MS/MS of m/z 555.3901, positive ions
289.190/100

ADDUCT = [2M+Na]+
FORMULA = C15H26N2O2
PRECURSOR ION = C30H52N4NaO4+
RDBE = 4
INSTRUMENT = Bruker timsTOF Pro 2
COLLISION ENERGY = 40 eV
CCS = 258.9
